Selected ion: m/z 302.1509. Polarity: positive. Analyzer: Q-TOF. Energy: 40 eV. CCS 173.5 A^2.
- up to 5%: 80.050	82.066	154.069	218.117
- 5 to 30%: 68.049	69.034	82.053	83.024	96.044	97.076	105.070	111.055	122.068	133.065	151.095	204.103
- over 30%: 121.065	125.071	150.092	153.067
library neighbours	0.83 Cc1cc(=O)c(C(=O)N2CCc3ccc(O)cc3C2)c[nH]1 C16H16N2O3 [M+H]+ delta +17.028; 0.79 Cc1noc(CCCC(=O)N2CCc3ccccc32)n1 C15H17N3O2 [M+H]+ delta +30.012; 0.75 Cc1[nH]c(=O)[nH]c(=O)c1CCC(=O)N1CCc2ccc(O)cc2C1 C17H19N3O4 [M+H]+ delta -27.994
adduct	[M+H]+
candidate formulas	C14H24NO4P (-2.2 ppm), C16H19N3O3 (+3.3 ppm), C12H25ClFNO4 (-6.6 ppm), C11H17F2N7O (-8.8 ppm); 30 CHNOPSFCl formulas within 10 ppm
formula	C16H19N3O3
precursor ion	C16H20N3O3+
smiles	C1c2cc(O)ccc2CCN1C(=O)CCCc1nc(C)no1
